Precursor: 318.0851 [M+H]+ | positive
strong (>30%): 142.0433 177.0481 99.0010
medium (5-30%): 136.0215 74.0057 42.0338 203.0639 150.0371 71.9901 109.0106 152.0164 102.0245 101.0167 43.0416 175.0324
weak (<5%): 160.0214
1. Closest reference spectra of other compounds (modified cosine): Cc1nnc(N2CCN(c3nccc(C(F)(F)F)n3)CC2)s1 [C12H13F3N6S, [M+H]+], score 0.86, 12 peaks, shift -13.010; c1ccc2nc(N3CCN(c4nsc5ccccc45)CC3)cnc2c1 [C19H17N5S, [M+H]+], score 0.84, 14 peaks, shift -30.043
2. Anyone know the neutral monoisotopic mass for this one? 317.0769
3. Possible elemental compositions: C11H22ClFNO2PS (-1.0 ppm), C14H7N9O (+1.5 ppm), C14H15N5S2 (+3.0 ppm); 31 CHNOPSFCl formulas within 5 ppm
4. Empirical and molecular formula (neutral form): C14H15N5S2
5. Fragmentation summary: 177.0481 C9H9N2S+; 142.0433 C5H8N3S+; 99.0010 C3H3N2S+
6. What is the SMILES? Cc1nnc(N2CCN(c3nsc4ccccc34)CC2)s1
7. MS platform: Orbitrap ID-X
8. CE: NCE 60
